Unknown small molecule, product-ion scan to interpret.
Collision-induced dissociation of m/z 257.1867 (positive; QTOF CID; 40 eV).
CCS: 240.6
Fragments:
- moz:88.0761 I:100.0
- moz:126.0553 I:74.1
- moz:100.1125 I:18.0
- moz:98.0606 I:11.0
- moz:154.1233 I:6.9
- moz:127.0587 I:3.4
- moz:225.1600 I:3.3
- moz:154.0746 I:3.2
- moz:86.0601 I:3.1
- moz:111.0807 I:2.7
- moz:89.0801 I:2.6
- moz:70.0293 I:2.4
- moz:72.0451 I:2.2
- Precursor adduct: [M+H]+
- Formula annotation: C13H24N2O3
- Output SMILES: O=C1CCN(CCOC)C(=O)C(CC(C)(C)C)N1
